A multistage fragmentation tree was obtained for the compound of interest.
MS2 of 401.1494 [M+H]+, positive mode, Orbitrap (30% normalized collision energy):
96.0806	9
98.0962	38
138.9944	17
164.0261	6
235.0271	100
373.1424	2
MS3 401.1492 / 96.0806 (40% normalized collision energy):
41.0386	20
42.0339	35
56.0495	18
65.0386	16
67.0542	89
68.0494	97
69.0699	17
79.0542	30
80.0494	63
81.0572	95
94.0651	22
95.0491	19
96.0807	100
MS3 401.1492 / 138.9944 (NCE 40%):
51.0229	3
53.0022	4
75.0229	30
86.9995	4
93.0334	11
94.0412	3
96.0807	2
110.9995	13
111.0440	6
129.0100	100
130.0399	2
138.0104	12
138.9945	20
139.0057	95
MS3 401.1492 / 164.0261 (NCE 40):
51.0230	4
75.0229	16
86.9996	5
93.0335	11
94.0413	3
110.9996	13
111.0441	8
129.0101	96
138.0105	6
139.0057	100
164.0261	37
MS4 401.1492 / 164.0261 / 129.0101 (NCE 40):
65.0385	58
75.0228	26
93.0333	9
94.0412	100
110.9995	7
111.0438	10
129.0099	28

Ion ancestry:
C19H22ClN6O2+, minus C13H12ClN5O2 gives C6H10N+
- Predicted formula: C19H21ClN6O2
- Propose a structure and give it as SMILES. O=C(CCc1nnc(-c2ccc(Cl)cc2)o1)N1CCC(Cn2ccnn2)CC1
